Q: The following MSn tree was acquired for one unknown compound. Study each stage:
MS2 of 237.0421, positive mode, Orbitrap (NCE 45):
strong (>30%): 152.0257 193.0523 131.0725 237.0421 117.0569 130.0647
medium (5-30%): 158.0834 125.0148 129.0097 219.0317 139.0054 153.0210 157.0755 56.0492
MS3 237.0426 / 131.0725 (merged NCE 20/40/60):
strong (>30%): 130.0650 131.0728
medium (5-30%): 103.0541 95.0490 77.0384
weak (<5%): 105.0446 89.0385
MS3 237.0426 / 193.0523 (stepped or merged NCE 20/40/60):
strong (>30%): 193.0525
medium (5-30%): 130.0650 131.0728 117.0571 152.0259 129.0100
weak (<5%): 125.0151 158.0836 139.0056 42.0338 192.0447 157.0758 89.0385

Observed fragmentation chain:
C11H10ClN2O2+, minus CO2 gives C10H10ClN2+
{"adduct": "[M+H]+", "formula": "C11H9ClN2O2", "smiles": "Cc1c(C(=O)O)cnn1-c1cccc(Cl)c1", "name": "1-(3-chlorophenyl)-5-methyl-1H-pyrazole-4-carboxylic acid"}
